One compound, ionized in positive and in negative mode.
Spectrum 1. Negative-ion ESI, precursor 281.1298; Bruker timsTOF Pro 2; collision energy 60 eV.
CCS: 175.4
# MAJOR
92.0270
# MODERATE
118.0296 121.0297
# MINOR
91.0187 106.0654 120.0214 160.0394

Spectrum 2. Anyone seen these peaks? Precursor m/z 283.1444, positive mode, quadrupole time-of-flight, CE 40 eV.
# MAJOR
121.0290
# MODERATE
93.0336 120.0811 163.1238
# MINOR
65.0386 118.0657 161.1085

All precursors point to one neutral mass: 282.1371 from 281.1298 as [M-H]-; 282.1371 from 283.1444 as [M+H]+.
Formula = C17H18N2O2
Fragments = from the [M+H]+ precursor, 163.1238 C10H15N2+; 121.0290 C7H5O2+; 120.0811 C8H10N+; 93.0336 C6H5O+
Smiles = O=C(c1ccc(O)cc1)N1CCN(c2ccccc2)CC1
